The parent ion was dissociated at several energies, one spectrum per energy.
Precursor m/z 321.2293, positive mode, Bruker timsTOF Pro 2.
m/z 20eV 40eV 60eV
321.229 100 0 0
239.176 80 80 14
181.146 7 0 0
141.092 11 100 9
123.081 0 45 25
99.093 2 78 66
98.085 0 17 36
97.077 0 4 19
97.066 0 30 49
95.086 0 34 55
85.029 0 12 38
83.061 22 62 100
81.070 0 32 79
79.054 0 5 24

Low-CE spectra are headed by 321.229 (C17H29N4O2+); high-CE spectra are headed by 83.061 (C4H7N2+).
In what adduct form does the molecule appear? [M+H]+. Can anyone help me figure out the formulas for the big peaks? 239.176 C13H23N2O2+, 141.092 C8H13O2+, 123.081 C8H11O+, 99.093 C5H11N2+, 98.085 C5H10N2+, 97.077 C5H9N2+, 97.066 C6H9O+, 95.086 C7H11+. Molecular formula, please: C17H28N4O2. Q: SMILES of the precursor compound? C(CC1CCCCO1)C(=O)N1CCN(C)C(c2nccn2C)C1.
